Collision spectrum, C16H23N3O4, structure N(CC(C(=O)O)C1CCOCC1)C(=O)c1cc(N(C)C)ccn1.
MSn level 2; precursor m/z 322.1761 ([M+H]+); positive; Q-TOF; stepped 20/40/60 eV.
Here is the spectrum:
strong (>30%): 322.1768 121.0765 178.0980
medium (5-30%): 95.0497 304.1660 149.0712 106.0530 94.0656
